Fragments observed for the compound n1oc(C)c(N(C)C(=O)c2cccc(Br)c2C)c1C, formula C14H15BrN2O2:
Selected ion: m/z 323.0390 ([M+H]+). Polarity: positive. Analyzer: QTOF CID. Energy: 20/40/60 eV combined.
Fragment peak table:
89.039 24
90.047 44
168.965 52
196.960 100
323.039 5
CCS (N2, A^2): 161.2
